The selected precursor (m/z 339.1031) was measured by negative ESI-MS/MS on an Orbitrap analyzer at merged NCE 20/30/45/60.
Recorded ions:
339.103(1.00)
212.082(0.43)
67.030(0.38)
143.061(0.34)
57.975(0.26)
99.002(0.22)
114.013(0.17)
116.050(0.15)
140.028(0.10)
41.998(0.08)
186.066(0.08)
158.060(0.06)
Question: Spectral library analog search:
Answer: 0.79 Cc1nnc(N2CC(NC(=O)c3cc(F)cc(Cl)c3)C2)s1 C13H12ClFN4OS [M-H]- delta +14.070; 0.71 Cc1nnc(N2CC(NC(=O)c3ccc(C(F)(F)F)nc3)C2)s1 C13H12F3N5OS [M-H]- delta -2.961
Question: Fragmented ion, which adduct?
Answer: [M-H]-
Question: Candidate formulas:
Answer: C16H16N6OS (-0.7 ppm), C23H16O3 (+1.3 ppm), C20H17FO4 (-2.1 ppm), C14H26FO2PS2 (+2.3 ppm); 43 CHNOPSFCl formulas within 5 ppm
Question: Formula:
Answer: C16H16N6OS
Question: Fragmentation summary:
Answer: 212.082 C12H10N3O-; 143.061 C9H7N2-; 140.028 C5H6N3S-; 116.050 C8H6N-; 114.013 C3H4N3S-; 99.002 C3H3N2S-; 67.030 C3H3N2-; 41.998 CNO-
Question: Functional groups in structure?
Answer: amide; benzene ring; pyrazole
Question: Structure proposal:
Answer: N1(c2nnc(C)s2)CC(NC(=O)c2cccc(-n3cccn3)c2)C1
